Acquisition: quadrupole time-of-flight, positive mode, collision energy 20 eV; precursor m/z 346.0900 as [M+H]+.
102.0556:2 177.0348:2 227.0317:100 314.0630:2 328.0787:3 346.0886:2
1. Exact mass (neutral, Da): 345.0824
2. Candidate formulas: C15H14F3NO5 (+0.9 ppm), C10H15ClF3N5O3 (+3.4 ppm), C13H12ClN9O (-7.6 ppm), C9H21FN5O2PS2 (-9.0 ppm); 89 CHNOPSFCl formulas within 10 ppm
3. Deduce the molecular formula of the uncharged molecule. C15H14F3NO5
4. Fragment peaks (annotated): 328.0787 C15H13F3NO4+, 227.0317 C11H6F3O2+
5. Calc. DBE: 8
6. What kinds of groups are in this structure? ester; amide; alcohol; methoxy; benzene ring; trifluoromethyl
7. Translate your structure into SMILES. c12ccccc1OC(C(F)(F)F)C(C(=O)NC(CO)C(=O)OC)=C2
8. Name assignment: methyl 3-hydroxy-2-{[2-(trifluoromethyl)-2H-chromen-3-yl]formamido}propanoate
